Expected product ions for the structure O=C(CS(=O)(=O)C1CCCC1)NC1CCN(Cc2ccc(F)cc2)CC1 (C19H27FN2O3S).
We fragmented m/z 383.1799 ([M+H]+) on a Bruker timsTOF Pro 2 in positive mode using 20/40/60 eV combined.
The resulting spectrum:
质荷比 | 相对强度 | 归属
:-: | :-: | :-:
82.0660 | 0.04 | C5H8N+
83.0299 | 0.06 | 
109.0455 | 1.00 | C7H6F+
192.1187 | 0.07 | C12H15FN+
251.1561 | 0.02 | C14H20FN2O+
383.1818 | 0.77 | C19H28FN2O3S+
